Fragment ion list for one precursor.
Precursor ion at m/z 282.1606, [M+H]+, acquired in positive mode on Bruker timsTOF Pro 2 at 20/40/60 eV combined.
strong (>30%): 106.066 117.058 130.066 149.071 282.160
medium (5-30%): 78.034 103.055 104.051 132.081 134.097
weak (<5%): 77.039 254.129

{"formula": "C17H19N3O", "groups": "amide, pyridine", "smiles": "C(=O)(NCCc1ccccn1)C1(c2ccncc2)CCC1"}
